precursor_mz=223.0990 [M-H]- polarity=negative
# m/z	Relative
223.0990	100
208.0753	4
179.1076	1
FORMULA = C13H12N4
INSTRUMENT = Orbitrap ID-X
COLLISION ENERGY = NCE 20%
